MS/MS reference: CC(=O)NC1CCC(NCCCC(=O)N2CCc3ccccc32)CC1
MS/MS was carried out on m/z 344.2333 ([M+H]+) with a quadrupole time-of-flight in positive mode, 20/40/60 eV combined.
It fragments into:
strong (>30%): 128.0499 [C9H6N+] 188.1075 [C12H14NO+] 344.2336 [C20H30N3O2+]
medium (5-30%): 118.0654 [C8H8N+] 120.0813 [C8H10N+] 121.0399 146.0604 [C9H8NO+] 225.1601 [C12H21N2O2+]
